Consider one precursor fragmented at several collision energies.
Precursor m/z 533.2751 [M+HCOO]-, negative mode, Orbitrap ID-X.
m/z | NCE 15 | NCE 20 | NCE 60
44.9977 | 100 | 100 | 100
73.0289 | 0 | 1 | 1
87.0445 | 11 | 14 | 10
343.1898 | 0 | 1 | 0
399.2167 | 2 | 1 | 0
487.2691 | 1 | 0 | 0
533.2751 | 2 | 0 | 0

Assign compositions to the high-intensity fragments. 87.0445 C4H7O2-, 44.9977 CHO2-. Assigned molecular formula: C28H40O7. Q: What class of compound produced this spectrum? Lipids and lipid-like molecules > Steroids and steroid derivatives > Pregnane steroids. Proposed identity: Hydrocortisone buteprate. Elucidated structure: CCCC(=O)OC1(C(=O)COC(=O)CC)CCC2C3CCC4=CC(=O)CCC4(C)C3C(O)CC21C.
